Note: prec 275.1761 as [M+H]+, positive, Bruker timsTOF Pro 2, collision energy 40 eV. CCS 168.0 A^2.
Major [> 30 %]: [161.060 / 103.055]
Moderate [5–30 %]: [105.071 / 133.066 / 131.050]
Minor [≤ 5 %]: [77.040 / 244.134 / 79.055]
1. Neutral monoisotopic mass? 274.1681
2. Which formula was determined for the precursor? C16H23N2O2+
3. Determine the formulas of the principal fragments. 161.060 C10H9O2+; 133.066 C9H9O+; 131.050 C9H7O+; 105.071 C8H9+; 103.055 C8H7+; 77.040 C6H5+
4. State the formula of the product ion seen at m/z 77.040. C6H5+
5. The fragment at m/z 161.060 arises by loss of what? C6H14N2
6. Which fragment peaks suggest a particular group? 77.040 = phenyl
7. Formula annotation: C16H22N2O2
8. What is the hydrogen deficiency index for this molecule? 7
9. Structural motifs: amide, secondary amine, benzene ring, piperidine
10. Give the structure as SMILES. CNC1CCCN(C(=O)c2cccc3c2CCOC3)C1
